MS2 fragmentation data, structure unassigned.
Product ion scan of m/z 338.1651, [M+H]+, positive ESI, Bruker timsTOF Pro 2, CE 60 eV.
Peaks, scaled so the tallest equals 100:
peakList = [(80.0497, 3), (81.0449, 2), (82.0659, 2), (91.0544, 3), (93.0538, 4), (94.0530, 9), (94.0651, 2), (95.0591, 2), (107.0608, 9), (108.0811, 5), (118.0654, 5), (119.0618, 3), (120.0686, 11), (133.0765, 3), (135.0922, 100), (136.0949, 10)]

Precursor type [M+H]+; M(neutral) = 338.1651 - 1.0073 = 337.1578 Da.
Of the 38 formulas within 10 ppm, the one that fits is C15H23N5O2S (+1.7 ppm, RDBE 7).
Proposed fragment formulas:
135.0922 C8H11N2+, loss of C7H13N3O2S
120.0686 C7H8N2+, loss of C8H16N3O2S
108.0811 C7H10N+, loss of C8H14N4O2S
107.0608 C6H7N2+, loss of C9H17N3O2S
94.0530 C5H6N2+, loss of C10H18N3O2S
Give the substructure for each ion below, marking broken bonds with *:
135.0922 *Cc1cn2c(n1)CCCC2
120.0686 *c1cn2c(n1)CCCC2
Identified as CC(C)Cn1cnc(S(=O)(=O)NCc2cn3c(n2)CCCC3)c1 (molecular formula C15H23N5O2S).
